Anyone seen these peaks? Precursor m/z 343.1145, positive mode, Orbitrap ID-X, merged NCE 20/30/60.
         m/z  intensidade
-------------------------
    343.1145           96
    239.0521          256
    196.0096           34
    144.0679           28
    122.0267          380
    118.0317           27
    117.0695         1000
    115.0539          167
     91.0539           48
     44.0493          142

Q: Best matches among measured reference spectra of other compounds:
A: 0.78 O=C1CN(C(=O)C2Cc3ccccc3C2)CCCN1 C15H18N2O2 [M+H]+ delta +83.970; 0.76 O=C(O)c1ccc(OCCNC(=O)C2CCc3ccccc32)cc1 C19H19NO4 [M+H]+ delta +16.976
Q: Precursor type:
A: [M+H]+
Q: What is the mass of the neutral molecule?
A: 342.1072
Q: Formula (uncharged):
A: C15H22N2O3S2
Q: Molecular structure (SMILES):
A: C(C(=O)N1CCSC(c2ccccc2)CC1)N(C)S(C)(=O)=O
